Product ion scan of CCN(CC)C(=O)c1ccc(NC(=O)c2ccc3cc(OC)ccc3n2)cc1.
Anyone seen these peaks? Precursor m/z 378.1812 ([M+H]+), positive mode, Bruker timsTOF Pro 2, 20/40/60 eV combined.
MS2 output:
158.0606, 1000 "C10H8NO+"
378.1821, 489 "C22H24N3O3+"
305.0925, 235 "C18H13N2O3+"
186.0555, 127 "C11H8NO2+"
121.0289, 50
146.0240, 44 "C8H4NO2+"
143.0371, 28 "C9H5NO+"
160.0717, 20
Collision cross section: 202.6
